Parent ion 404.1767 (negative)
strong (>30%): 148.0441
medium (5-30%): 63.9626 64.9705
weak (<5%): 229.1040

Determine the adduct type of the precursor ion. [M-H]-. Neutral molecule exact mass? 405.1835. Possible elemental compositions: C14H30F3N5OS2 (-1.0 ppm), C19H27N5O3S (+1.3 ppm), C16H34ClF2N3S2 (-2.7 ppm); 104 CHNOPSFCl formulas within 10 ppm. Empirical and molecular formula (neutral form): C19H27N5O3S. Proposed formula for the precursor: C19H26N5O3S-. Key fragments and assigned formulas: 148.0441 C5H10NO2S-; 64.9705 HO2S-; 63.9626 O2S-. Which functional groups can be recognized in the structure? amide, sulfonamide, piperidine, pyrazole. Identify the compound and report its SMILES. Cn1ncc(C(=O)N2CCCC(S(=O)(=O)NC3CCCC3)C2)c1-n1cccc1. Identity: N-cyclopentyl-1-[1-methyl-5-(1H-pyrrol-1-yl)-1H-pyrazole-4-carbonyl]piperidine-3-sulfonamide. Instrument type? Bruker timsTOF Pro 2. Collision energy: 40 eV. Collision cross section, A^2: 192.5.
